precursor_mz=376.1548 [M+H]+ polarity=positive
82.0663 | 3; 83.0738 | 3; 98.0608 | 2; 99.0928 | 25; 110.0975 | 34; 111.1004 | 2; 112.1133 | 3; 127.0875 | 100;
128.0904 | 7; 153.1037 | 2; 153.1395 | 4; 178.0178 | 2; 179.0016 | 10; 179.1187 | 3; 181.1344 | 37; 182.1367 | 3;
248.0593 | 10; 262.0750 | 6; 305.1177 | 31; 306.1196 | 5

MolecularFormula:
C18H22ClN5O2
Assign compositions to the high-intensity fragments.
305.1177 C15H18ClN4O+; 262.0750 C13H13ClN3O+; 248.0593 C12H11ClN3O+; 181.1344 C10H17N2O+; 179.0016 C8H4ClN2O+; 127.0875 C6H11N2O+; 110.0975 C7H12N+; 99.0928 C5H11N2+
Inferred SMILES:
CN1CCC(N2CCC(NC(=O)c3n[nH]c4ccc(Cl)cc34)CC2)C1=O
Which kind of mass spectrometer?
Bruker timsTOF Pro 2
Collision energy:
40 eV
CCS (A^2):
190.8
